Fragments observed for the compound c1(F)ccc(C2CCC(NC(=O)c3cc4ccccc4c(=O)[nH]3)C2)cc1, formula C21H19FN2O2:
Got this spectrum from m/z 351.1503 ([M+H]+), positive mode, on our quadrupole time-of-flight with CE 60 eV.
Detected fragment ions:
BEGIN PEAKS
83.030 2,
89.039 68 "C7H5+",
109.045 34 "C7H6F+",
117.034 15,
144.045 100
END PEAKS
Collision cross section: 177.2
